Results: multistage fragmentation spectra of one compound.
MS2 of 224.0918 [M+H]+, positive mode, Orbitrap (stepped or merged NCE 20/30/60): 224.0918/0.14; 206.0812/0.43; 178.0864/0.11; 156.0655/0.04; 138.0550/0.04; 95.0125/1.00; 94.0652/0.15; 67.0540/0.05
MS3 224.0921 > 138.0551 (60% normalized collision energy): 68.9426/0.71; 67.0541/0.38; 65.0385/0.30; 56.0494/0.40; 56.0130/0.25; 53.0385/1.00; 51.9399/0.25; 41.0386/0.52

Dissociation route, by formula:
C11H14NO4+ -(C4H6O2)-> C7H8NO2+
- Neutral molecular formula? C11H13NO4
- Which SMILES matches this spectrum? O=C(O)C1CCCN(C(=O)c2ccco2)C1
